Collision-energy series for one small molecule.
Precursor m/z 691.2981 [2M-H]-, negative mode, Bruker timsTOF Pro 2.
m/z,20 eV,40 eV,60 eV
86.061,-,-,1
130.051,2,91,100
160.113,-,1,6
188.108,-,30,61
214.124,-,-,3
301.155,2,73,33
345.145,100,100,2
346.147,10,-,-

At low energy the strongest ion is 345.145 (C18H21N2O5-), but at high energy 130.051 (C5H8NO3-) outgrows it.
- what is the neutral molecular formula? C18H22N2O5
- Top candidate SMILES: Cc1ccc(N2CCC(C(=O)N3CCOCC3C(=O)O)C2=O)cc1C
- Name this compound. 4-[1-(3,4-dimethylphenyl)-2-oxopyrrolidine-3-carbonyl]morpholine-3-carboxylic acid
